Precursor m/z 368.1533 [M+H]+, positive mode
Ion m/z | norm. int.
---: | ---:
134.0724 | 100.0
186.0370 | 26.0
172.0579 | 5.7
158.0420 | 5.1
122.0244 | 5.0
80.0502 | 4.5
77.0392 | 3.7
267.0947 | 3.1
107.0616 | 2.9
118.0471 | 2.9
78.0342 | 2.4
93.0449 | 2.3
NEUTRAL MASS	367.1456
CANDIDATE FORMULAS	C11H25N7O3S2 (0.0 ppm), C16H19F2N5O3 (+1.2 ppm), C21H22ClN3O (+2.4 ppm), C8H24ClF2N9OS (-5.7 ppm), C24H18FN3 (-6.7 ppm); 74 CHNOPSFCl formulas within 10 ppm
FORMULA	C16H19F2N5O3
FRAGMENTS	186.0370 C8H6F2NO2+; 158.0420 C7H6F2NO+
SMILES	COCc1nc2n(n1)CC(NC(=O)c1ccc(OCC(F)F)nc1)CC2
INSTRUMENT	Bruker timsTOF Pro 2
COLLISION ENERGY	60 eV
CCS	193.1
